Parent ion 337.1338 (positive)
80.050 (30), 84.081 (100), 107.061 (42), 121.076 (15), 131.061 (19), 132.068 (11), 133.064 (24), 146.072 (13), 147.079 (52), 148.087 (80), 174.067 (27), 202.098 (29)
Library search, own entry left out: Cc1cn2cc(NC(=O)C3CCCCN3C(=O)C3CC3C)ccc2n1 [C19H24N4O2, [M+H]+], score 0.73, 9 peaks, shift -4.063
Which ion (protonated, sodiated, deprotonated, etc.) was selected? [M+H]+
Monoisotopic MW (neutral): 336.1256
Formula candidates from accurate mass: C15H20N4O3S (+2.7 ppm), C14H22ClF5O (-4.2 ppm), C12H18F2N4O5 (+5.9 ppm); 65 CHNOPSFCl formulas within 10 ppm
Which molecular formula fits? C15H20N4O3S
Can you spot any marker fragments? 84.081 = tetrahydropyridinium (piperidine type)
What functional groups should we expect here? amide; sulfonamide; benzene ring; piperidine; pyrazole
Assigned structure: Cc1n[nH]c2cc(NC(=O)C3CCCN(S(C)(=O)=O)C3)ccc12
MS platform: Bruker timsTOF Pro 2
Which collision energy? 60 eV
Collision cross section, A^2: 181.8
